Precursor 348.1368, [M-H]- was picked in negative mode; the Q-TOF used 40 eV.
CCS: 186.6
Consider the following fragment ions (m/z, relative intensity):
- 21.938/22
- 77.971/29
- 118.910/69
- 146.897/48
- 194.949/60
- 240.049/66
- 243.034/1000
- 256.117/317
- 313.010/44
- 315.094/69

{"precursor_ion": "C17H19FN3O4-", "formula": "C17H20FN3O4", "groups": "amide, methoxy, benzene ring, pyrazole, aryl fluoride", "smiles": "C(CC(=O)NC1COCC1Oc1cn[nH]c1)c1ccc(OC)c(F)c1"}
